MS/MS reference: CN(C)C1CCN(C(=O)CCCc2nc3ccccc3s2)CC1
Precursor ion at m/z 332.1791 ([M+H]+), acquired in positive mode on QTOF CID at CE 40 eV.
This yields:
84.0813 5 C5H10N+
148.0220 5 C8H6NS+
162.0379 3 C9H8NS+
176.0533 100 C10H10NS+
204.0482 92 C11H10NOS+
